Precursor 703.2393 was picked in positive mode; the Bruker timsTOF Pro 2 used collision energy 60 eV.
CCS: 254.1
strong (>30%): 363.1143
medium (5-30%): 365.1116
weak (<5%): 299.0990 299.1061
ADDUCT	[2M+Na]+
FORMULA	C19H20N2O2S
